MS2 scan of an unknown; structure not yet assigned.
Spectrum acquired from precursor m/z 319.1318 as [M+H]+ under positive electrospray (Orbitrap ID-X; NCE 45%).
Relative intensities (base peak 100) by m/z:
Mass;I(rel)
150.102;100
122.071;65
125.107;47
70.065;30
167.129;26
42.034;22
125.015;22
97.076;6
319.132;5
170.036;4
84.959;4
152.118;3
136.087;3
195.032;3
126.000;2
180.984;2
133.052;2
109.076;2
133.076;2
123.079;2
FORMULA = C16H19ClN4O
GROUPS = amide; benzene ring; pyrazole; aryl chloride
SMILES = CCn1nc(C)c(C=NNC(=O)Cc2ccc(Cl)cc2)c1C
